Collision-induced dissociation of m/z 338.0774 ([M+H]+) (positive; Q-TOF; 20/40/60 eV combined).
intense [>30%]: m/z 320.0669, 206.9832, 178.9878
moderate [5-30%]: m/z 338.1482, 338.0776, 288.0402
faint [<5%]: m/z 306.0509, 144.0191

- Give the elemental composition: C14H15ClF3NO3
- Can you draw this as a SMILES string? COC1CC(CO)N(C(=O)c2ccc(C(F)(F)F)cc2Cl)C1
